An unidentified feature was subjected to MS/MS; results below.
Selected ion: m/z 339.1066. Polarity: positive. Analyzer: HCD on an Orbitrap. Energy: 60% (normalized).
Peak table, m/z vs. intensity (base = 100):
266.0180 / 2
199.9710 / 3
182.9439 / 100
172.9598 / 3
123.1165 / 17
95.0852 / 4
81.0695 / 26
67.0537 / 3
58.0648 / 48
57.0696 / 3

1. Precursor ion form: [M+H]+
2. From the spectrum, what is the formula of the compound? C16H23BrN2O
3. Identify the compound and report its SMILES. CC1(C)CC(NC(=O)c2cccc(Br)c2)CC(C)(C)N1
